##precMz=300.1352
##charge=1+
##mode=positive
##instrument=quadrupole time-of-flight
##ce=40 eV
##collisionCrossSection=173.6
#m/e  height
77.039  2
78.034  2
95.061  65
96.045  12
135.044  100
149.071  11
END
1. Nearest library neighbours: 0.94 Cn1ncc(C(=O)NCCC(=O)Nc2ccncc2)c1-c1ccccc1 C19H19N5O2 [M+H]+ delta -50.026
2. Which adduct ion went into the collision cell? [M+H]+
3. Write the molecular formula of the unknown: C16H17N3O3
4. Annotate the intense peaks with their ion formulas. 149.071 C8H9N2O+, 135.044 C8H7O2+, 95.061 C5H7N2+
5. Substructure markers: 135.044 = methylenedioxybenzyl or methoxybenzoyl; 77.039 = phenyl
6. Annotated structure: COc1ccccc1C(=O)NCCC(=O)Nc1ccncc1
